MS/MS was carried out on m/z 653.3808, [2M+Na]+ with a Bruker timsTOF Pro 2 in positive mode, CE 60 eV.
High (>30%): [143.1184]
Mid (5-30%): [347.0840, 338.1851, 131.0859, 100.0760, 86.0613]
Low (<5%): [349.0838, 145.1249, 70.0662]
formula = C18H25N3O2
name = N-[(4-cyclopropylphenyl)methyl]-octahydropyrazino[2,1-c][1,4]oxazine-8-carboxamide
smiles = O=C(NCc1ccc(C2CC2)cc1)N1CCN2CCOCC2C1
